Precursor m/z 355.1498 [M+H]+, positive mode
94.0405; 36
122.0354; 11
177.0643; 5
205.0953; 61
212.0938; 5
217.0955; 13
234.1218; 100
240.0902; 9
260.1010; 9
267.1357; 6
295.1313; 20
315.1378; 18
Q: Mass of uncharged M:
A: 354.1416
Q: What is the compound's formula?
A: C15H17F3N6O
Q: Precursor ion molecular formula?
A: C15H18F3N6O+
Q: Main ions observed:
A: 315.1378 C15H16FN6O+, 295.1313 C15H15N6O+, 234.1218 C10H15F3N3+, 205.0953 C9H12F3N2+, 94.0405 C4H4N3+
Q: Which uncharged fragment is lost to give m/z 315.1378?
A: F2H2
Q: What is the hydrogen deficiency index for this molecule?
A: 9
Q: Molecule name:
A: 3-{3-[1-methyl-4-(trifluoromethyl)-1H-imidazol-2-yl]piperidine-1-carbonyl}pyrazin-2-amine
Q: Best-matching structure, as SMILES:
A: Cn1cc(C(F)(F)F)nc1C1CCCN(C(=O)c2nccnc2N)C1
Q: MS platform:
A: Bruker timsTOF Pro 2
Q: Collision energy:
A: 40 eV
Q: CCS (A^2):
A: 171.1
